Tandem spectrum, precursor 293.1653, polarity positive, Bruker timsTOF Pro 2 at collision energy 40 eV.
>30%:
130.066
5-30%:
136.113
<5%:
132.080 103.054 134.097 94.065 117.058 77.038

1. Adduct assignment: [M+H]+
2. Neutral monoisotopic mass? 292.1576
3. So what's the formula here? C19H20N2O
4. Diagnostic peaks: 130.066 = indolylmethyl (quinolinium)
5. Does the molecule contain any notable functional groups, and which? amide, benzene ring, indole
6. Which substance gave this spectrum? 2-(1H-indol-3-yl)-N-[4-(propan-2-yl)phenyl]acetamide
7. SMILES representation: CC(C)c1ccc(NC(=O)Cc2c[nH]c3ccccc23)cc1
